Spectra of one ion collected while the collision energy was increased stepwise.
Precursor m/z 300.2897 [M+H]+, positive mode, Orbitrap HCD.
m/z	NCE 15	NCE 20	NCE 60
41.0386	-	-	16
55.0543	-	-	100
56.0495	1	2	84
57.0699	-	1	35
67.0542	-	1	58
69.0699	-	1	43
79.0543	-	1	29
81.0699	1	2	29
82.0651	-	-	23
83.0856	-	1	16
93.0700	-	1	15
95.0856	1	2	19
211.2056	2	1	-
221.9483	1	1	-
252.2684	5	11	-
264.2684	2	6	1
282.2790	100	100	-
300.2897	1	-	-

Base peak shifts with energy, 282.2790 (C18H36NO+) first, then 55.0543 (C4H7+) at the top of the ramp.
FORMULA: C18H37NO2
NP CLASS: Fatty acids / Sphingolipids / Sphingoid bases
NAME: sphingosine
SMILES: CCCCCCCCCCCCCC=CC(O)C(N)CO
